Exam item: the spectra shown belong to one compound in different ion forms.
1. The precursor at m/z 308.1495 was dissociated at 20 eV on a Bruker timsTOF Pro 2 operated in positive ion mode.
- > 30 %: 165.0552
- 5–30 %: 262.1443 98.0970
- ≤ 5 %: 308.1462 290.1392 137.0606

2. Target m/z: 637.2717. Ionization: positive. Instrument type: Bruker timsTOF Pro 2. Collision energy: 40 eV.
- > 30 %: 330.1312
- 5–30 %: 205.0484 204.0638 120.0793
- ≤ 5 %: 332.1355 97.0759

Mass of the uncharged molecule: 307.1422 from 308.1495 as [M+H]+, 307.1412 from 637.2717 as [2M+Na]+.
formula: C16H21NO5
fragments: from the [2M+Na]+ precursor, 330.1312 C16H21NNaO5+, 205.0484 C11H9O4+, 204.0638 C9H11NNaO3+, 120.0793 C6H11NNa+
smiles: COc1cc(OC)cc(C(=O)NC2(C(=O)O)CCCCC2)c1
